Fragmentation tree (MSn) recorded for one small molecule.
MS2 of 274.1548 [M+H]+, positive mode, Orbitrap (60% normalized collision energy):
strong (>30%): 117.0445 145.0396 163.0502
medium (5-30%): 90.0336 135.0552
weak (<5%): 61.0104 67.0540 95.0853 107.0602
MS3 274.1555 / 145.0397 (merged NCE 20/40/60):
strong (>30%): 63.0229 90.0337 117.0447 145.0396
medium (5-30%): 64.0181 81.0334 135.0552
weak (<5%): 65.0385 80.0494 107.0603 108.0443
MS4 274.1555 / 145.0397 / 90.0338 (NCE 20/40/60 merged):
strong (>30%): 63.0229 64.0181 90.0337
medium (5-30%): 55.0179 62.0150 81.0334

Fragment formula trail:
C15H20N3O2+, minus C7H15NO gives C8H5N2O+, minus C2HNO gives C6H4N+
Question: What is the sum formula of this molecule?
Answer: C15H19N3O2
Question: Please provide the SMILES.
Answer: O=C(NCC(O)C1CCCC1)c1cc2cccnc2[nH]1
